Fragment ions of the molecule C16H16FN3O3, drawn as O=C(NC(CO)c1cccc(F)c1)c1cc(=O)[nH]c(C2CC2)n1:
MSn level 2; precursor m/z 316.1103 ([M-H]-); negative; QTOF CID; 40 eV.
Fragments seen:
286.0997 : 11 C15H13FN3O2-, 135.0565 : 100 C7H7N2O-, 133.0411 : 4 C7H5N2O-, 66.0358 : 15
